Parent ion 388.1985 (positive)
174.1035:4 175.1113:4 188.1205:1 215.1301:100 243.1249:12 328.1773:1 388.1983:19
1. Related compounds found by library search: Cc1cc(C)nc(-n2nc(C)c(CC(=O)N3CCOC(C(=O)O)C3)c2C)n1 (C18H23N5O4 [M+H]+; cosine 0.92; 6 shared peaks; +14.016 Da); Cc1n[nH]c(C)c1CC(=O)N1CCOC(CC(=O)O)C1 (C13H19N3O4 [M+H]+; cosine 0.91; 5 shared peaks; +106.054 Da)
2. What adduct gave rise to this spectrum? [M+H]+
3. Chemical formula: C19H25N5O4
4. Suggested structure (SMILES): Cc1cc(C)nc(-n2nc(C)c(CC(=O)N3CCOC(CC(=O)O)C3)c2C)n1
5. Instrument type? Bruker timsTOF Pro 2
6. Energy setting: 40 eV
7. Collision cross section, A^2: 198.8
